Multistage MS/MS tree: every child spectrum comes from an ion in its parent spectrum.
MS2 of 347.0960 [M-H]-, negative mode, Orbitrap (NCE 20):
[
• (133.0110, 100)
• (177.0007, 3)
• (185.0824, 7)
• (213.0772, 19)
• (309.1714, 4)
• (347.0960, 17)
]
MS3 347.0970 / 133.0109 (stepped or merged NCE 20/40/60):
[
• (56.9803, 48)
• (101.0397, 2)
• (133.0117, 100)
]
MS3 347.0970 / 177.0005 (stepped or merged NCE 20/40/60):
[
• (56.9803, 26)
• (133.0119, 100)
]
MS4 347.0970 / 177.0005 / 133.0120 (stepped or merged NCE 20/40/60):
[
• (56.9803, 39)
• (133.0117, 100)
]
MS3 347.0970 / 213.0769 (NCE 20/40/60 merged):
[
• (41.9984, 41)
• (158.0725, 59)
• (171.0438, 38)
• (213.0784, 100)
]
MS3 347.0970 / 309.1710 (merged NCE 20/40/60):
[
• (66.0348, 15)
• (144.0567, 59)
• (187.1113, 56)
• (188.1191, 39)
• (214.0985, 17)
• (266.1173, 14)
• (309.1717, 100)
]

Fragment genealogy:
C19H15N4OS-, minus C11H10N4O gives C8H5S-
C19H15N4OS-, minus C8H6S gives C11H9N4O-
Elemental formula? C19H16N4OS. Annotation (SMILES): Cn1cc(-c2ccc(CNC(=O)c3cc4ccccc4s3)cn2)cn1.
